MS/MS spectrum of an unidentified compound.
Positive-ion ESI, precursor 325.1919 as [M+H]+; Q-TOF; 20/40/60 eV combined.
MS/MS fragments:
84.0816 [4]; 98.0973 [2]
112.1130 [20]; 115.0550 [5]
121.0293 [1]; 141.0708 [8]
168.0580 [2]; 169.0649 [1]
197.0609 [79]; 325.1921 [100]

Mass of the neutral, [M+H]+ basis: 325.1919 - 1.0073 = 324.1846 Da
Filtering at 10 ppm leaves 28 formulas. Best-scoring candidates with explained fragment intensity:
C12H26ClFN6O +1.7 ppm, 87%
C11H26FN6O2P +2.3 ppm, 86%
C20H24N2O2 +2.6 ppm, 99%
C10H22F2N8O2 +3.8 ppm, 92%
Fragment-based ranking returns C20H24N2O2; error = +2.6 ppm, RDBE = 10.
Annotated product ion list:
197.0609 C13H9O2+, loss of C7H16N2
141.0708 C11H9+, loss of C9H16N2O2
112.1130 C7H14N+, loss of C13H11NO2
84.0816 C5H10N+, loss of C15H15NO2
Matched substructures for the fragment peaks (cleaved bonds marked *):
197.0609 *C(=O)c1ccccc1Oc1ccccc1
112.1130 *CC1CCCN1CC
Solution: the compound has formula C20H24N2O2 and SMILES CCN1CCCC1CNC(=O)c1ccccc1Oc1ccccc1.
